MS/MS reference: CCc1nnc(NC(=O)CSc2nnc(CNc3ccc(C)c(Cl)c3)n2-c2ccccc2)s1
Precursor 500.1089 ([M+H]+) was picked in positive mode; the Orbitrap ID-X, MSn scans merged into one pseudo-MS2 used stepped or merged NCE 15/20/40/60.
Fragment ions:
mass/charge | 371.0722 | 154.0417 | 218.0383 | 190.0433 | 55.0290 | 500.1080 | 119.0729 | 136.0215 | 91.0541 | 202.0434 | 118.0650 | 126.0229 | 131.0603
relative abundance | 100 | 69 | 50 | 23 | 11 | 5 | 4 | 4 | 4 | 3 | 3 | 3 | 2
ion | C18H16ClN4OS+ | C8H9ClN+ | C10H8N3OS+ | C9H8N3S+ | - | C22H23ClN7OS2+ | C8H9N+ | - | C7H7+ | C10H8N3S+ | C8H8N+ | C7H7Cl+ | -
